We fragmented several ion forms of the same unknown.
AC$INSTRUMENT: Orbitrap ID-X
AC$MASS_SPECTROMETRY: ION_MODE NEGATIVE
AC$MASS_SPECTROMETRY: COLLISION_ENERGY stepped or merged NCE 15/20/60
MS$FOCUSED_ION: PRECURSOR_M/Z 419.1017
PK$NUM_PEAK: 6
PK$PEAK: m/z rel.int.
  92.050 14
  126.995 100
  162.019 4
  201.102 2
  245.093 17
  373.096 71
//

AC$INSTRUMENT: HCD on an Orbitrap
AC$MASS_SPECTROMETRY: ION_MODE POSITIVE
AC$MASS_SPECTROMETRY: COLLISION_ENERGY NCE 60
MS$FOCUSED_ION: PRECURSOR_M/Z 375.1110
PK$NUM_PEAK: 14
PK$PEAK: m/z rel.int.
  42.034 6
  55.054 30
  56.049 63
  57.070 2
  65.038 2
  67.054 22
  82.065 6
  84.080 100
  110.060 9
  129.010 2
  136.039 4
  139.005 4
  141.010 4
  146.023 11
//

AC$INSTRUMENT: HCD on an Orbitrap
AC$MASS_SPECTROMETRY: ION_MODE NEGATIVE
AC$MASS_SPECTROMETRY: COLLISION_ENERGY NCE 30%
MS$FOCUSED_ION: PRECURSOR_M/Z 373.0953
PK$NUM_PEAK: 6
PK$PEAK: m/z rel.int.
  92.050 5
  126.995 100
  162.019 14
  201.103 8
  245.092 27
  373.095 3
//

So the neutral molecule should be 374.1035 from 419.1017 as [M+HCOO]-; 374.1037 from 375.1110 as [M+H]+; 374.1026 from 373.0953 as [M-H]-.
Question: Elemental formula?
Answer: C19H19ClN2O4
Question: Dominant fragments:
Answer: from the [M+H]+ precursor, 146.023 C8H4NO2+, 84.080 C5H10N+, 67.054 C5H7+, 56.049 C3H6N+, 55.054 C4H7+
Question: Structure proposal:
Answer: O=C(O)c1cccc(NC(=O)N2CCC(Oc3ccccc3Cl)CC2)c1
